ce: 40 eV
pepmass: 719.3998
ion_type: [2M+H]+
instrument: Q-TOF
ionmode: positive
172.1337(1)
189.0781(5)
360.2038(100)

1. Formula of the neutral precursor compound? C18H25N5O3
2. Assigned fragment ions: 360.2038 C18H26N5O3+, 189.0781 C9H9N4O+
3. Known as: N-{1,3-dimethyl-1H-pyrazolo[3,4-b]pyridin-5-yl}-7,7-dimethyl-2,6-dioxa-9-azaspiro[4.5]decane-9-carboxamide
4. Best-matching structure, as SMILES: C1COCC12CN(C(=O)Nc1cnc3c(c1)c(C)nn3C)CC(C)(C)O2
